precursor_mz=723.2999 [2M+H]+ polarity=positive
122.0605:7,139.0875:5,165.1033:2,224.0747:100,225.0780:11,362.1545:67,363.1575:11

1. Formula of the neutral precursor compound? C18H23N3O3S
2. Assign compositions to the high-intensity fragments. 224.0747 C11H14NO2S+, 139.0875 C7H11N2O+, 122.0605 C7H8NO+
3. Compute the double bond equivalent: 9
4. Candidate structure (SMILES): Cc1c(C(=O)NC(C)c2ccc(N3CCCS3(=O)=O)cc2)ccn1C
5. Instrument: Bruker timsTOF Pro 2
6. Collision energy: 20/40/60 eV combined
7. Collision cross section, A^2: 254.8
